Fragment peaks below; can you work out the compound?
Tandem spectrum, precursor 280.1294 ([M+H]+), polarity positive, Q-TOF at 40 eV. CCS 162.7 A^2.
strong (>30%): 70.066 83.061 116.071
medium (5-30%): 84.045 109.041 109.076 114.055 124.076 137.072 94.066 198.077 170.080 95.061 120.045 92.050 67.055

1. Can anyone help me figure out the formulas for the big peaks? 116.071 C5H10NO2+; 83.061 C4H7N2+; 70.066 C4H8N+
2. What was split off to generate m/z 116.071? C8H8N2O2
3. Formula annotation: C13H17N3O4
4. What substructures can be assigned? carboxylic acid; amide; pyrrolidine
5. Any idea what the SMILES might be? O=C(O)C1CCCN1C(=O)CCc1nc(C2CC2)no1
